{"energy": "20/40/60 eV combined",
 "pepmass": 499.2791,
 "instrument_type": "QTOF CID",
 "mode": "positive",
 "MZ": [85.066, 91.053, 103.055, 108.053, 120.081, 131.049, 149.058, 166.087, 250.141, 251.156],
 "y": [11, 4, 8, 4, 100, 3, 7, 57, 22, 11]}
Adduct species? [2M+H]+
Chemical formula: C14H19NO3
Precursor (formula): C28H39N2O6+
Which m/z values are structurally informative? 120.081 = phenylalanine immonium; 91.053 = benzyl/tropylium
Structure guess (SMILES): CCCCC(=O)NC(Cc1ccccc1)C(=O)O
